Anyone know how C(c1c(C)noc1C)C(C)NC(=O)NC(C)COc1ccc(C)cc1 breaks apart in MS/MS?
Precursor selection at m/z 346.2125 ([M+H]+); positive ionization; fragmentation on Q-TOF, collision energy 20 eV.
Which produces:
30-100% | 166.1232 [C10H16NO+]
5-30% | 238.1558 [C12H20N3O2+]	149.0971 [C10H13O+]	138.0920 [C8H12NO+]	155.1187 [C8H15N2O+]	346.2142 [C19H28N3O3+]
0-5% | 181.0981 [C9H13N2O2+]
CCS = 182.5
